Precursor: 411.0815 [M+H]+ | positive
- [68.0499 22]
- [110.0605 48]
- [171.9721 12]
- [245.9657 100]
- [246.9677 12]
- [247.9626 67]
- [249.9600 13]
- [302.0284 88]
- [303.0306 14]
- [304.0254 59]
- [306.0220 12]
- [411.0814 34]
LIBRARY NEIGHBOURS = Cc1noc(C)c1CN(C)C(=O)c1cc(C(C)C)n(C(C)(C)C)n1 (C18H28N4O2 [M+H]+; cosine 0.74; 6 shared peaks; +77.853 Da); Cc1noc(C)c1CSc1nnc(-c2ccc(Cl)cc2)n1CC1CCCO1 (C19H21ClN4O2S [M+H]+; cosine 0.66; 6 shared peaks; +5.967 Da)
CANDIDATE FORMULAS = C18H20Cl2N4OS (+1.8 ppm), C26H12F2O3 (-3.0 ppm), C17H19F4O3PS (+3.3 ppm), C10H13ClF2N10O4 (-8.7 ppm); 252 CHNOPSFCl formulas within 10 ppm
FORMULA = C18H20Cl2N4OS
PRECURSOR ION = C18H21Cl2N4OS+
GROUPS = thioether, benzene ring, aryl chloride
SMILES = n1nc(SCc2c(C)noc2C)n(CC(C)C)c1-c1ccc(Cl)cc1Cl
INSTRUMENT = Bruker timsTOF Pro 2
COLLISION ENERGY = stepped 20/40/60 eV
CCS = 191.4
